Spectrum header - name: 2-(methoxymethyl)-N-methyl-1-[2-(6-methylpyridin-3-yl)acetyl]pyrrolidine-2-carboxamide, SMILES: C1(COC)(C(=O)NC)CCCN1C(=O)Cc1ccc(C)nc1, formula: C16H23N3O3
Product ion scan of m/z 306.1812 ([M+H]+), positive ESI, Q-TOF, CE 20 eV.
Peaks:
Ion m/z | Rel. Int. | Ion
---: | ---: | ---:
114.092 | 1000 | C6H12NO+
134.061 | 133 | C8H8NO+
173.130 | 230 | C8H17N2O2+
247.145 | 552 | C14H19N2O2+
274.155 | 240 | C15H20N3O2+
275.147 | 121 | 
306.182 | 444 | C16H24N3O3+
Ion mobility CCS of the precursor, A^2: 173.7
